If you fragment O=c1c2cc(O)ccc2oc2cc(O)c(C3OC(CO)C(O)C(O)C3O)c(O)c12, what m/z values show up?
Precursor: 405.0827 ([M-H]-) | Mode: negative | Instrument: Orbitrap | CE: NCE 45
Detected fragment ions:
Intense at m/z 257.0445 285.0395.
Moderate at m/z 243.0289 256.0368 297.0395 315.0499.
Faint at m/z 255.0287 269.0443 327.0499.
